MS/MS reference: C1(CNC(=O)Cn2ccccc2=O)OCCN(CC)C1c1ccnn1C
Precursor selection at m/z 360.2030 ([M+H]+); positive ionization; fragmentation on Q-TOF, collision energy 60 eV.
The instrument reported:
30-100%: 80.0497 / 108.0447 / 125.0712 / 126.0914 / 136.0401
5-30%: 72.0809 / 78.0342 / 95.0600 / 98.0606 / 100.0754
0-5%: 150.1046
CCS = 176.5
